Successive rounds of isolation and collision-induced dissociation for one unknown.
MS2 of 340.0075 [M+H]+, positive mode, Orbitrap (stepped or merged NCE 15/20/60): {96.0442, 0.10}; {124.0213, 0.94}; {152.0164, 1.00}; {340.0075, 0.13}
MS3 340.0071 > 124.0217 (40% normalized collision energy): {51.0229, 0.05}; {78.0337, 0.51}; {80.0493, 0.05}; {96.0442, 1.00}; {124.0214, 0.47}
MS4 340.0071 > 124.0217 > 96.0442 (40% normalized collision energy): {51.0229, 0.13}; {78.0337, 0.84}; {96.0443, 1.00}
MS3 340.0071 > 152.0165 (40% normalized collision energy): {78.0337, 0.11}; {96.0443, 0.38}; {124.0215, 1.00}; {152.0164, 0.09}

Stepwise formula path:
C14H12Cl2N3OS+ -(C8H6Cl2N2O)-> C6H6NS+
C14H12Cl2N3OS+ -(C7H6Cl2N2)-> C7H6NOS+
{"formula": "C14H11Cl2N3OS", "smiles": "O=C(CSc1ccccn1)NN=Cc1ccc(Cl)c(Cl)c1"}
